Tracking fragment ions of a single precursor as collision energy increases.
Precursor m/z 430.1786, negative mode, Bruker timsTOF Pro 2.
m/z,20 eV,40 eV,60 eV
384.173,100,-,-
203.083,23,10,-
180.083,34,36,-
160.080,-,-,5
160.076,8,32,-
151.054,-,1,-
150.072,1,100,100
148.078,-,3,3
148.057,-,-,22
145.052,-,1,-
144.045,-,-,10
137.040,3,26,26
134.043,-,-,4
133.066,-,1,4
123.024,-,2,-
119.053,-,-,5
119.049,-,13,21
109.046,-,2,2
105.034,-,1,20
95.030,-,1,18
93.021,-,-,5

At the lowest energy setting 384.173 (C21H23FN3O3-) is the base peak; at the highest, 150.072 (C9H9FN-) is.
Precursor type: [M+HCOO]-
Elemental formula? C21H24FN3O3
Structure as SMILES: O=C(NCc1ccnc(OCC2CC2)c1)N1CCOC(c2ccc(F)cc2)C1
